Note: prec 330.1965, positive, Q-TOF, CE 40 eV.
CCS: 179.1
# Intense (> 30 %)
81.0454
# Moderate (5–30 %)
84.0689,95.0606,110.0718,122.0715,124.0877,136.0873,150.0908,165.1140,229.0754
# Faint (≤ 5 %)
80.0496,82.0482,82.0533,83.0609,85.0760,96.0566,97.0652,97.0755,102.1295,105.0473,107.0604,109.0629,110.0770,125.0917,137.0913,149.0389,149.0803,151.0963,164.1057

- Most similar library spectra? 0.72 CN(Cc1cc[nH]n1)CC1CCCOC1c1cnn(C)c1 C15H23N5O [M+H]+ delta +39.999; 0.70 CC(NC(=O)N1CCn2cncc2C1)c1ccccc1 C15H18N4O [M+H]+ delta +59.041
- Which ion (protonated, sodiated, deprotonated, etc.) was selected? [M+H]+
- Elemental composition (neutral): C14H27N5O2S
- What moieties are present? tertiary amine, sulfonamide, piperazine, pyrazole
- Write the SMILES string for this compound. CCCN(CCC)S(=O)(=O)N1CCN(Cc2ccn[nH]2)CC1
